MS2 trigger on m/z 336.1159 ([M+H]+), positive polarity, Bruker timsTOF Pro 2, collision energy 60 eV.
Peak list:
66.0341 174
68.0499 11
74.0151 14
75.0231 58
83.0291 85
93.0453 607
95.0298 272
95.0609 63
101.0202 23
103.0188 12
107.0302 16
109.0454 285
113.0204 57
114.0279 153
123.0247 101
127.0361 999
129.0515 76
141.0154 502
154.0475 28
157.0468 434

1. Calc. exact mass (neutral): 335.1081
2. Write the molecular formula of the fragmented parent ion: C16H16F2N3O3+
3. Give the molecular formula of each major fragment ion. 157.0468 C8H7F2O+; 141.0154 C7H3F2O+; 127.0361 C7H5F2+
4. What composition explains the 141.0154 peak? C7H3F2O+
5. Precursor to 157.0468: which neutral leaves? C8H9N3O2
6. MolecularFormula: C16H15F2N3O3
7. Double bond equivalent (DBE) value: 10
8. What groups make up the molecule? ester, amide, methoxy, benzene ring, aryl fluoride
9. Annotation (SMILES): O(C)C(=O)C(c1cc(F)ccc1F)N(C)C(=O)c1cnc(C)cn1
